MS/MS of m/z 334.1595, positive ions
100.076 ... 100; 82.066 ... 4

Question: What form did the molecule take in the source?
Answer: [M+H]+
Question: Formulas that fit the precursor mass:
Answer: C9H25ClFN7OS (+2.5 ppm), C17H23N3O2S (+3.4 ppm), C13H23N3O7 (-4.1 ppm), C10H20FN9OS (+8.0 ppm), C22H23NS (-8.7 ppm); 45 CHNOPSFCl formulas within 10 ppm
Question: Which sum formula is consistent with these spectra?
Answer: C17H23N3O2S
Question: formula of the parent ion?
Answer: C17H24N3O2S+
Question: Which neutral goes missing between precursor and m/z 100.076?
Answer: C12H14N2OS
Question: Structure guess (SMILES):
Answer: N#Cc1c(NC(=O)CCN2CCC(O)C2)sc2c1CCCCC2
Question: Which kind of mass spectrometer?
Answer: Bruker timsTOF Pro 2
Question: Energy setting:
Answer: 40 eV
Question: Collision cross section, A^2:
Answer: 180.7
